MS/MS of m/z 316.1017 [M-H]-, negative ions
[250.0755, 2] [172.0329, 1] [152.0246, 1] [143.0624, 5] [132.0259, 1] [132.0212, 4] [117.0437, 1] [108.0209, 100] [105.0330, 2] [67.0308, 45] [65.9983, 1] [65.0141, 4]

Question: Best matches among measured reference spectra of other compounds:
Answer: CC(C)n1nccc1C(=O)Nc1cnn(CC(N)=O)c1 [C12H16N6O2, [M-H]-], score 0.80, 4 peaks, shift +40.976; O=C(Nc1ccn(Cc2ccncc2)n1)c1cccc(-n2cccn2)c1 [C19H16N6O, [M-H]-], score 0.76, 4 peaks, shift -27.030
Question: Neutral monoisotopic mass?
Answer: 317.1088
Question: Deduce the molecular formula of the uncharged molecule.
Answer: C15H13F2N5O
Question: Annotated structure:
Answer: O=C(Nc1ccn(CC(F)F)n1)c1cccc(-n2cccn2)c1
Question: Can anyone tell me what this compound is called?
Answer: N-[1-(2,2-difluoroethyl)-1H-pyrazol-3-yl]-3-(1H-pyrazol-1-yl)benzamide
Question: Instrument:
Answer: Bruker timsTOF Pro 2
Question: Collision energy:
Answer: 60 eV
Question: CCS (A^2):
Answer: 177.8
